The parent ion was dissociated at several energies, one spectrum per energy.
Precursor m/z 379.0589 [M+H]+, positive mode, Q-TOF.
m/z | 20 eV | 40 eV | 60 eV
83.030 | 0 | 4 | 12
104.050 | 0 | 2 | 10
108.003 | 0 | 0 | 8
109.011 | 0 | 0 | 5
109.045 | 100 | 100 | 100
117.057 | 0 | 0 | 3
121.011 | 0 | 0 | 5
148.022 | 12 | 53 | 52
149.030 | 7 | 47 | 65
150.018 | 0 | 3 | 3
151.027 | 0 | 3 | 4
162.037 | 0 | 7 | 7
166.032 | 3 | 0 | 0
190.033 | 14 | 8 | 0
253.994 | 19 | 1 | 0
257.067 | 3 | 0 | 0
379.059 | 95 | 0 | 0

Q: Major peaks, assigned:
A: 253.994 C10H8NO3S2+, 149.030 C8H7NS+, 148.022 C8H6NS+, 109.045 C7H6F+, 104.050 C7H6N+
Q: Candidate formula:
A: C17H15FN2O3S2
Q: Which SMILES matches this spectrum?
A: O=C(CS(=O)(=O)Cc1nc2ccccc2s1)NCc1ccc(F)cc1
